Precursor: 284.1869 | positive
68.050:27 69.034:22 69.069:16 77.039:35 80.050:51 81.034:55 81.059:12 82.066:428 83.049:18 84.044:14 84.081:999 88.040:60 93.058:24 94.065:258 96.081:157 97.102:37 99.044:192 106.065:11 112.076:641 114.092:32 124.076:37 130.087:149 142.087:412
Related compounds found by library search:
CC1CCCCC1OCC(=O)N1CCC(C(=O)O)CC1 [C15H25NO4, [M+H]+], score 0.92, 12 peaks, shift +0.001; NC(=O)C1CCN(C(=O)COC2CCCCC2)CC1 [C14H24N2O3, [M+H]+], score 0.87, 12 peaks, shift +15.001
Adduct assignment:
[M+H]+
Which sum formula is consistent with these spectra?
C15H25NO4
What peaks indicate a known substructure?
84.081 = tetrahydropyridinium (piperidine type)
Top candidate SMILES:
O(CC(=O)N1CCC(C(=O)O)CC1)C1CCCC(C)C1
Which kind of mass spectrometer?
Bruker timsTOF Pro 2
Collision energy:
60 eV
